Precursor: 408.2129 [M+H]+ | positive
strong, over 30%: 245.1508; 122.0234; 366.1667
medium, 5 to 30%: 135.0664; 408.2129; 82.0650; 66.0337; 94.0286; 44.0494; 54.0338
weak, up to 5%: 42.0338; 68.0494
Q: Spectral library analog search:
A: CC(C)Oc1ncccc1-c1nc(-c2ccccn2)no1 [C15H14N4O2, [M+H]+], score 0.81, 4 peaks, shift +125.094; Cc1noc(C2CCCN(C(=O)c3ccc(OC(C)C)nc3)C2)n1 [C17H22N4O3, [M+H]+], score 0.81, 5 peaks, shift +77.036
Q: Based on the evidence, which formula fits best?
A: C21H25N7O2
Q: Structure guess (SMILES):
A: Cc1nnc2ccc(N3CC4CN(C(=O)c5ccc(OC(C)C)nc5)CC4C3)nn12
Q: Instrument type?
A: Orbitrap ID-X, MSn scans merged into one pseudo-MS2
Q: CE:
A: NCE 20/30/40/45/60 merged
